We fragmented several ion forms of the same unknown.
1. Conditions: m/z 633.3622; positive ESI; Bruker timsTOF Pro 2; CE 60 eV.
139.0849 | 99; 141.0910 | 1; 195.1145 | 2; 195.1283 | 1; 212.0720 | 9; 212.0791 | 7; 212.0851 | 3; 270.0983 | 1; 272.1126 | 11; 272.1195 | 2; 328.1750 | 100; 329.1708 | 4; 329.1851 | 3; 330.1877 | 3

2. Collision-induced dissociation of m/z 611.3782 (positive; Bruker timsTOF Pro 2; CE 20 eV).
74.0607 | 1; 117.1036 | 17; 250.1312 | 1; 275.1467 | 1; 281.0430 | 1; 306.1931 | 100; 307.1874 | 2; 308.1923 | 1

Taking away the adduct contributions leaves 305.1865 from 633.3622 as [2M+Na]+, 305.1855 from 611.3782 as [2M+H]+.
{"formula": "C15H23N5O2", "fragments": "from the [2M+H]+ precursor, 306.1931 C15H24N5O2+; 117.1036 C5H13N2O+", "smiles": "CNC(=O)CCN(C)C(=O)Nc1cc(C#N)cn1C(C)(C)C"}
